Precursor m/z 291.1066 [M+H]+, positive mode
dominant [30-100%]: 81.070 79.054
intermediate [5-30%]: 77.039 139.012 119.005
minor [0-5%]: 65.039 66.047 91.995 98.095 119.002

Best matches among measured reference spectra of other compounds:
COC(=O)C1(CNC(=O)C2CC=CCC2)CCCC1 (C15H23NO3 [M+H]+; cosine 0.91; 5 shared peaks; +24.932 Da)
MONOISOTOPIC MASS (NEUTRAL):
290.0991
Which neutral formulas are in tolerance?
C11H13F3N4O2 (+0.9 ppm), C11H22ClF2O2P (-7.2 ppm), C11H19ClN4OS (+8.7 ppm), C17H11FN4 (+8.8 ppm); 36 CHNOPSFCl formulas within 10 ppm
From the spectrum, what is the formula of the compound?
C11H13F3N4O2
Major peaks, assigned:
81.070 C6H9+; 79.054 C6H7+; 77.039 C6H5+
Enter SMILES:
CC1(NC(=O)NCc2nc(C(F)(F)F)no2)CC=CC1
Which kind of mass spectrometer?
Bruker timsTOF Pro 2
Collision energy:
60 eV
CCS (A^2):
158.1
